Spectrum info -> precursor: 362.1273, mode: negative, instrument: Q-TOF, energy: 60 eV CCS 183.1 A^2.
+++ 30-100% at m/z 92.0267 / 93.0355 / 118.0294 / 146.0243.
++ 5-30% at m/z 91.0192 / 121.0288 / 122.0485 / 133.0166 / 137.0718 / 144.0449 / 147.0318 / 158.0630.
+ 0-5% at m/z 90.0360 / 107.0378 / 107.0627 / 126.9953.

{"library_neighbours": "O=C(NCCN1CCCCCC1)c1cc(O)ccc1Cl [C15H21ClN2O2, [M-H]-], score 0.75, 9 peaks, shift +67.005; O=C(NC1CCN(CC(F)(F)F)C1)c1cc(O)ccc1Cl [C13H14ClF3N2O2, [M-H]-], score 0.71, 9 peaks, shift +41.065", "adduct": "[M-H]-", "formula": "C18H22ClN3O3", "fragments": "158.0630 C10H8NO-; 146.0243 C8H4NO2-; 144.0449 C9H6NO-; 137.0718 C7H9N2O-; 121.0288 C7H5O2-; 118.0294 C7H4NO-; 93.0355 C6H5O-; 91.0192 C6H3O-", "groups": "amide, phenol, benzene ring, pyrazole, aryl chloride", "smiles": "Cc1nn(C)c(C)c1C1OCCC1CNC(=O)c1cc(O)ccc1Cl", "name": "rac-2-chloro-5-hydroxy-N-{[(2R,3S)-2-(1,3,5-trimethyl-1H-pyrazol-4-yl)oxolan-3-yl]methyl}benzamide"}
